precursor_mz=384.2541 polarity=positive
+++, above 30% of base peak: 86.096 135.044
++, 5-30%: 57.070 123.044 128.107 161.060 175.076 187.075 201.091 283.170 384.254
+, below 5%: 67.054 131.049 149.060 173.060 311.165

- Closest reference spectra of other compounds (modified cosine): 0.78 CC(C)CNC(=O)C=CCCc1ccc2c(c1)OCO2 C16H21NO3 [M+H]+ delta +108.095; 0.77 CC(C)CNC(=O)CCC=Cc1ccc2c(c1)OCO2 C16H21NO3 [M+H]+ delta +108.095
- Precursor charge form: [M+H]+
- Empirical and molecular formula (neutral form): C24H33NO3
- Which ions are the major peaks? 161.060 C10H9O2+, 135.044 C8H7O2+, 86.096 C5H12N+
- Calc. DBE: 9
- Annotated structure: CC(C)CNC(=O)C=CC=CCCCCCCC=Cc1ccc2c(c1)OCO2
- Identify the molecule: guineensine
- Instrument: Orbitrap ID-X
- Collision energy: NCE 30%
